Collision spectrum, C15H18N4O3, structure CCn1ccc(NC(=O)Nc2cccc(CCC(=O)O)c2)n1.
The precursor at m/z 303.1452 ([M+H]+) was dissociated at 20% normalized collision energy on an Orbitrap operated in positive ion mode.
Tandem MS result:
303.1454:0.27; 174.0552:0.04; 166.0864:0.13; 148.0757:0.46; 138.0663:1.00; 112.0870:0.47
